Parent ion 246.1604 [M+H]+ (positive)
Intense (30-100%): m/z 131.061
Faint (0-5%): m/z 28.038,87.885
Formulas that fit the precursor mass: C14H19N3O (+1.3 ppm), C11H20FN3O2 (-3.4 ppm), C12H24NO2P (-5.5 ppm), C9H19F4N3 (+6.6 ppm), C7H16FN9 (+7.6 ppm); 6 CHNOPSFCl formulas within 10 ppm. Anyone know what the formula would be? C14H19N3O. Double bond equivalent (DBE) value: 7. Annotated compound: 2-[(4-cyanophenyl)amino]-N-(2-methylbutan-2-yl)acetamide. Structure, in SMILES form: CCC(C)(C)NC(=O)CNc1ccc(C#N)cc1. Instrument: Bruker timsTOF Pro 2. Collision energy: 40 eV.
